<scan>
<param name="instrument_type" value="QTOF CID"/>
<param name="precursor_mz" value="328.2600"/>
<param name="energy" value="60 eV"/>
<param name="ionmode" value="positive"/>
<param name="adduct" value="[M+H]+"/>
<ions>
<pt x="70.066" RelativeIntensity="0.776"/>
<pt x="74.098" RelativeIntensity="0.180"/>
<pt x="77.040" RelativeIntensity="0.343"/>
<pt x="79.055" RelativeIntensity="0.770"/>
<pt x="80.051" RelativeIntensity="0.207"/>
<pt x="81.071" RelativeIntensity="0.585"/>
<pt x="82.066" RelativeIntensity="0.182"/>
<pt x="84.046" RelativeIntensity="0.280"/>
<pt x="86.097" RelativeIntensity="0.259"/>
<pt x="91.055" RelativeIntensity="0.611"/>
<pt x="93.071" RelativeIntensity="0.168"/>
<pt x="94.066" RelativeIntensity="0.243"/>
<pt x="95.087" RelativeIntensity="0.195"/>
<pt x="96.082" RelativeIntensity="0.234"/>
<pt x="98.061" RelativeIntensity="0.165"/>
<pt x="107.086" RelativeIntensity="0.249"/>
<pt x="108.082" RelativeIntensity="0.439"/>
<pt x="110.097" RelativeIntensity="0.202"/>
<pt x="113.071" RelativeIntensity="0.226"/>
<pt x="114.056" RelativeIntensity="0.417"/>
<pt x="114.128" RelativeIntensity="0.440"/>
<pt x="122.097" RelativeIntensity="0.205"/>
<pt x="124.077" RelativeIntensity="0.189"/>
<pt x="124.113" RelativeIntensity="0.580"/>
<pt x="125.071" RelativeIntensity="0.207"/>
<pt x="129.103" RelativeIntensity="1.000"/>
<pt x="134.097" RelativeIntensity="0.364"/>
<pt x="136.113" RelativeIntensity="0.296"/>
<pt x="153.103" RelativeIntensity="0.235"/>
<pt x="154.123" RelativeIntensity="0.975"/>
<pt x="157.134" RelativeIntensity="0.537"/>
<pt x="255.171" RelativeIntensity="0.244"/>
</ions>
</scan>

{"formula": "C17H33N3O3", "groups": "alcohol, tertiary amine, urea, pyrrolidine", "smiles": "CCN(CC)C(C)CNC(=O)N1CCCC1C1COCCC1O"}
